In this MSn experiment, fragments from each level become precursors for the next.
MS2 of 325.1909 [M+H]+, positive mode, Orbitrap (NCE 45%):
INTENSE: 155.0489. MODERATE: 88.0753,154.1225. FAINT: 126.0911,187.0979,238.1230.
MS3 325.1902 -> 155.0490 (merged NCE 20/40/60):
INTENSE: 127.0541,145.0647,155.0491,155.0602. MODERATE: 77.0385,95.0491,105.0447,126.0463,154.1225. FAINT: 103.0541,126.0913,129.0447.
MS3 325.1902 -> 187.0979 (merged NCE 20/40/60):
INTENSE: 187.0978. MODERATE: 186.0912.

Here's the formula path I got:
C20H25N2O2+ -(C9H18N2O)-> C11H7O+
Formula: C20H24N2O2. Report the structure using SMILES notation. c1cccc2c(C(=O)NCC3(N4CCOCC4)CCC3)cccc12.
